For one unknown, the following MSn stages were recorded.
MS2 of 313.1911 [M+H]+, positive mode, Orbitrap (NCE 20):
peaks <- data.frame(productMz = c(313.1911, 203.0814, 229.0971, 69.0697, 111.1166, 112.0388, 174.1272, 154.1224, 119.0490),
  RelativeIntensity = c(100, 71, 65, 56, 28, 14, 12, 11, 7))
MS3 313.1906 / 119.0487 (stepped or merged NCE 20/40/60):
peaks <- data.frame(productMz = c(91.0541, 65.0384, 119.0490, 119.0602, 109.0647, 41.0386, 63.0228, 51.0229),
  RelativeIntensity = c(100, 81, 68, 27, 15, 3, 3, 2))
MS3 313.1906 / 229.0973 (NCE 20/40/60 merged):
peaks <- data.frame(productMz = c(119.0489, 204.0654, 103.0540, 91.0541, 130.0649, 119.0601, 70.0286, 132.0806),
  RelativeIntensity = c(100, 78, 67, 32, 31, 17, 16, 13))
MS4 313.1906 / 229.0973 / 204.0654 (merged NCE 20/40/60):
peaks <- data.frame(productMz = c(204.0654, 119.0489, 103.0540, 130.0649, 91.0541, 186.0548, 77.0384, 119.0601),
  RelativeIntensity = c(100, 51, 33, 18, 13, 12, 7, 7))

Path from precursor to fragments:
C19H25N2O2+, minus C11H18N2O gives C8H7O+
C19H25N2O2+, minus C6H12 gives C13H13N2O2+
FORMULA	C19H24N2O2
SMILES	Cc1ccc(-c2cc(C(=O)N3C(C)CC(C)CC3C)no2)cc1
